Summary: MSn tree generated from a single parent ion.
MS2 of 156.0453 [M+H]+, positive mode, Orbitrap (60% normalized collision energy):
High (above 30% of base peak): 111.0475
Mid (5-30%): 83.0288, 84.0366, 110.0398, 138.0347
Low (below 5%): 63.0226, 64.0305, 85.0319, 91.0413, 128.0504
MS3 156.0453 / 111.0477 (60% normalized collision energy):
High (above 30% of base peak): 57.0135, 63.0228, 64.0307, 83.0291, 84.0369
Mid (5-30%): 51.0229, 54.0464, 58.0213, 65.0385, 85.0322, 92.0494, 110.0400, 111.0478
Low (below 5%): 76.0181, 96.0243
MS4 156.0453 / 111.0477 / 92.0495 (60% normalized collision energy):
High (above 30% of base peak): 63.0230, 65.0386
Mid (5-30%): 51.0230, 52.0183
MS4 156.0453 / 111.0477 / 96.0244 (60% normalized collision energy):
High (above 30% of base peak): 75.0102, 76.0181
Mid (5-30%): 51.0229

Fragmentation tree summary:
C7H7FNO2+, minus CHO2 gives C6H6FN+, minus F gives C6H6N+
C7H7FNO2+, minus CHO2 gives C6H6FN+, minus CH3 gives C5H3FN+
1. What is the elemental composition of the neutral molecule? C7H6FNO2
2. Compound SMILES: OC(=O)Cc1cncc(F)c1
